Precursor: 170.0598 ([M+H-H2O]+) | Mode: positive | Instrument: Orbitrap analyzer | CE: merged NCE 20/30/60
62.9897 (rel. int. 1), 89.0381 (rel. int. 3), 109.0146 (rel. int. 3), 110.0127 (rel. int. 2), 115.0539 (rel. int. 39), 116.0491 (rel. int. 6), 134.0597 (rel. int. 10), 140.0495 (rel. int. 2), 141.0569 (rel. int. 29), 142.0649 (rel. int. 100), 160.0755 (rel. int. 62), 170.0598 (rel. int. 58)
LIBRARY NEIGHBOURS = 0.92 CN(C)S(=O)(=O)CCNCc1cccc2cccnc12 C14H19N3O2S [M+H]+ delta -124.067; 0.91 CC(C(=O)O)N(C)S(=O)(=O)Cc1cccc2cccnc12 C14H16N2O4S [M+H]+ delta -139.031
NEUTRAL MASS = 187.0633
FORMULA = C11H9NO2
NEUTRAL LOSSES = CO (carbon monoxide) to 142.0649
SMILES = O=C(O)Cc1cccc2cccnc12
NAME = Quinolin-8-yl-acetic acid
